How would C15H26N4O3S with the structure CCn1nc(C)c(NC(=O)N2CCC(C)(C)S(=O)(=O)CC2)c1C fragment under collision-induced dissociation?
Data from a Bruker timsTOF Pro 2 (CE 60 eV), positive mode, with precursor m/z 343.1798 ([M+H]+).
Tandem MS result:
w [<5%]: 78.035 97.040 111.056 136.051 137.059 | m [5-30%]: 69.045 95.061 96.068 110.072 121.040 123.044 | s [>30%]: 138.067 166.098
